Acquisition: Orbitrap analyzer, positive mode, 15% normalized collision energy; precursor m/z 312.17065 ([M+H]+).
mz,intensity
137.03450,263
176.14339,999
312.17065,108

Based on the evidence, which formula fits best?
C18H21N3O2
Main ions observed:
176.14339 C12H18N+; 137.03450 C6H5N2O2+
Neutral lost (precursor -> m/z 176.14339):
C6H4N2O2
double_bond_equivalents:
10
Structure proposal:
O=C(Cn1ncccc1=O)N1CCC(Cc2ccccc2)CC1
